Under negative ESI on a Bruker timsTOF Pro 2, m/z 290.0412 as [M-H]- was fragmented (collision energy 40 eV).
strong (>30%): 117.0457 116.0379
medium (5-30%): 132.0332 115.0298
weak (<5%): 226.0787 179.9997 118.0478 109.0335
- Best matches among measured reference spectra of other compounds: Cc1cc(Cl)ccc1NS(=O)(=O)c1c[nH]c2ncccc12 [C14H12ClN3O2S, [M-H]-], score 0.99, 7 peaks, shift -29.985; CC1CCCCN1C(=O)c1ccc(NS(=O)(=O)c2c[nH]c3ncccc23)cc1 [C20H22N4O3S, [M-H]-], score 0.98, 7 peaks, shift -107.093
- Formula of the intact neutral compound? C13H10FN3O2S
- Fragmentation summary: 179.9997 C7H4N2O2S-; 117.0457 C7H5N2-; 116.0379 C7H4N2-; 115.0298 C7H3N2-
- Which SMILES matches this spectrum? O=S(=O)(Nc1ccc(F)cc1)c1c[nH]c2ncccc12
